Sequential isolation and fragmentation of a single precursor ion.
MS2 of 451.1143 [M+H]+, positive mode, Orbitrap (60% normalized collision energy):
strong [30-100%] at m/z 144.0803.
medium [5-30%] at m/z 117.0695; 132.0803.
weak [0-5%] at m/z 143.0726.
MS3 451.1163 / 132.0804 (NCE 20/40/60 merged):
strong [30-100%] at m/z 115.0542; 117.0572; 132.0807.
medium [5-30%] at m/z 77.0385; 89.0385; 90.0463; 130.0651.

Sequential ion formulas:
C21H24FN2O4S2+, minus C12H14FNO4S2 gives C9H10N+
1. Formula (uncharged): C21H23FN2O4S2
2. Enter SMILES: Cc1cc(S(=O)(=O)C2CS(=O)(=O)CC2NCCc2c[nH]c3ccccc23)ccc1F
